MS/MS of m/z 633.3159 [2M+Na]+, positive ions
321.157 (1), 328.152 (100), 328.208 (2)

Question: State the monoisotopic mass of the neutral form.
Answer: 305.1627
Question: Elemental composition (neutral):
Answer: C17H23NO4
Question: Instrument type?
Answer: Bruker timsTOF Pro 2
Question: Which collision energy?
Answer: 20 eV
Question: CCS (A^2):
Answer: 238.2
